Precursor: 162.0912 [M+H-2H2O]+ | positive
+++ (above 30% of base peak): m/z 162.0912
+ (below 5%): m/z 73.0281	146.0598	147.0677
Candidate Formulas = C8H17F2NS (+0.4 ppm), C10H15NO3 (-0.7 ppm), C5H16ClN5O (+3.6 ppm)
Formula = C10H15NO3
Groups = carboxylic acid, lactam
Smiles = O=C(O)C1CC(=O)N(C2CCCC2)C1
Instrument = Orbitrap ID-X
Collision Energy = NCE 20
